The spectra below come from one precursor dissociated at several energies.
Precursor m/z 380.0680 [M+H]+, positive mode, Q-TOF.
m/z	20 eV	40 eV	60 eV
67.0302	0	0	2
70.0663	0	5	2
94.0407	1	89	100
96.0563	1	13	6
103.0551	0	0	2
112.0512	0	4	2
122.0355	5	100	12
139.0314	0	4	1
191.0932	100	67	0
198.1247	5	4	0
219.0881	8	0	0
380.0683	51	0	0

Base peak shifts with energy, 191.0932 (C9H11N4O+) first, then 94.0407 (C4H4N3+) at the top of the ramp.
fragments	191.0932 C9H11N4O+; 122.0355 C5H4N3O+; 96.0563 C4H6N3+; 94.0407 C4H4N3+
formula	C16H15Cl2N5O2
smiles	Nc1nccnc1C(=O)N1CCCC1C(=O)Nc1cc(Cl)cc(Cl)c1
name	1-(3-aminopyrazine-2-carbonyl)-N-(3,5-dichlorophenyl)pyrrolidine-2-carboxamide
